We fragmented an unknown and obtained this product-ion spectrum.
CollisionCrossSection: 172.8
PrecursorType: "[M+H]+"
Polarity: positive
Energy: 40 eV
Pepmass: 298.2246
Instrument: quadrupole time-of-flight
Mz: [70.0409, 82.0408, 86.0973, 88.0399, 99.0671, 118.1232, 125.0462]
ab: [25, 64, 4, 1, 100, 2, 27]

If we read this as [M+H]+, the neutral should be 298.2246 - 1.0073 = 297.2173 Da.
Searched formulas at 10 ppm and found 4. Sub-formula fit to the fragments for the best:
C11H28FN5O3 -1.0 ppm, 31%
C14H27N5O2 +2.9 ppm, 100%
C9H28ClN9 +5.7 ppm, 14%
C9H25F2N9 -9.3 ppm, 2%
On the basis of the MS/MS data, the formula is C14H27N5O2 (+2.9 ppm; 4 rings and double bonds).
Annotated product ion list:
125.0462 C4H5N4O+, loss of C10H23NO
99.0671 C3H7N4+, loss of C11H21NO2
86.0973 C5H12N+, loss of C9H16N4O2
82.0408 C3H4N3+, loss of C11H24N2O2
70.0409 C2H4N3+, loss of C12H24N2O2
Fragment-to-structure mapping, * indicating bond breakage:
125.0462 *C(=O)NCc1ncnn1*
99.0671 *NCc1ncnn1*
86.0973 *NCC(*)C(C)C
82.0408 *Cc1ncnn1*
On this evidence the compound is 1-[(1-tert-butyl-1H-1,2,4-triazol-5-yl)methyl]-3-(2-methoxy-3-methylbutyl)urea (C14H27N5O2), SMILES COC(CNC(=O)NCc1ncnn1C(C)(C)C)C(C)C.
